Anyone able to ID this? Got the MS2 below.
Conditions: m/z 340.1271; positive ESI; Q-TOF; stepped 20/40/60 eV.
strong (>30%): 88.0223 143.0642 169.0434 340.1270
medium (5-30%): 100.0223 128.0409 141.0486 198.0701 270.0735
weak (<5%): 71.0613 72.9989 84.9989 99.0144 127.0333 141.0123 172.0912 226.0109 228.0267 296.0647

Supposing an [M+H]+ ion, M works out to 340.1271 - 1.0073 = 339.1198 Da.
Tolerance 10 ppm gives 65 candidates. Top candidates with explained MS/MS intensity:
C14H21N5OS2 +3.2 ppm, 100%
C13H23ClFN3O2S +4.3 ppm, 100%
C11H19F2N5O3S +6.4 ppm, 100%
Fragment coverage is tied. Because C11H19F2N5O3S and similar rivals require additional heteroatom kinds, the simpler C14H21N5OS2 is chosen (+3.2 ppm; RDBE 7).
Fragment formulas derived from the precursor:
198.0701 C8H12N3OS+, loss of C6H10N2S
169.0434 C7H9N2OS+, loss of C7H13N3S
143.0642 C6H11N2S+, loss of C8H11N3OS
141.0486 C6H9N2S+, loss of C8H13N3OS
128.0409 C5H8N2S+, loss of C9H14N3OS
100.0223 C4H6NS+, loss of C10H16N4OS
Assigned: 2-(dimethylamino)-4-methyl-N-[5-(pentan-3-yl)-1,3,4-thiadiazol-2-yl]-1,3-thiazole-5-carboxamide / C14H21N5OS2 / CCC(CC)c1nnc(NC(=O)c2sc(N(C)C)nc2C)s1
